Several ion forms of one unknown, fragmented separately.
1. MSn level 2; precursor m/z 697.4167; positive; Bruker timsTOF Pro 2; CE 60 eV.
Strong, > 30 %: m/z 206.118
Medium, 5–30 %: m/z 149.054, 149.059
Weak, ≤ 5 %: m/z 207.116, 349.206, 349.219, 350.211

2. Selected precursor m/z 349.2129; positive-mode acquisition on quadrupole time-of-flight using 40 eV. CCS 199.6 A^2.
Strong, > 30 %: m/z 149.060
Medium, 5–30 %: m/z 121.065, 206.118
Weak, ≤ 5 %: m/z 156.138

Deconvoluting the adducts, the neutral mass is 348.2047 from 697.4167 as [2M+H]+, 348.2056 from 349.2129 as [M+H]+.
Formula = C19H28N2O4
Fragments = from the [M+H]+ precursor, 206.118 C12H16NO2+, 149.060 C9H9O2+, 121.065 C8H9O+
Smiles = COC(=O)c1ccc(CNC(C)(C)C(=O)NC2CCC(O)CC2)cc1
